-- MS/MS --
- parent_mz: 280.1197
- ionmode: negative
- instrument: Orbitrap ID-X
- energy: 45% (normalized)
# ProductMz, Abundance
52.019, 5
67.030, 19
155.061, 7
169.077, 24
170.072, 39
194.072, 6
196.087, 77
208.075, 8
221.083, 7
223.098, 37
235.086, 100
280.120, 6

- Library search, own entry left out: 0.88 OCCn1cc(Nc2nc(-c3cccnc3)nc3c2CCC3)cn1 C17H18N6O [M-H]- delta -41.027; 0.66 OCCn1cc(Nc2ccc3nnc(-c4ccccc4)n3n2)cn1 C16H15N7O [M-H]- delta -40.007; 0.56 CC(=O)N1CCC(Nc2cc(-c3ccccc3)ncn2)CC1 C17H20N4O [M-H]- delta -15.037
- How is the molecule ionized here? [M-H]-
- Neutral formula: C15H15N5O
- SMILES: OCCn1cc(Nc2ccnc(-c3ccccc3)n2)cn1
